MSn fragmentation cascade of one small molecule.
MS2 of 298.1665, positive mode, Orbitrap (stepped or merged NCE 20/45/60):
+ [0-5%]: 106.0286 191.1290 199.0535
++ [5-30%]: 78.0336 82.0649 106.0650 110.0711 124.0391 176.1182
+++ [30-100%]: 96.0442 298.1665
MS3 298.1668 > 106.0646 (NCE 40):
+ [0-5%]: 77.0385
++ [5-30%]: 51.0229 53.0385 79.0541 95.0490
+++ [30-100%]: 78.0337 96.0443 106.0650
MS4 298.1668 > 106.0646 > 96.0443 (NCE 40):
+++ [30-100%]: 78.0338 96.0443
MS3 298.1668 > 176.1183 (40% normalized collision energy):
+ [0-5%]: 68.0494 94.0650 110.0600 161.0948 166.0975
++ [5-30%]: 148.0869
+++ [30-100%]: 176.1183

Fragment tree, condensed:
C16H20N5O+ -(C6H6N2O)-> C10H14N3+
Adduct: [M+H]+
Neutral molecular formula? C16H19N5O
Deduced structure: O=C(c1ccccn1)N1CCC(c2nnc3n2CCC3)CC1
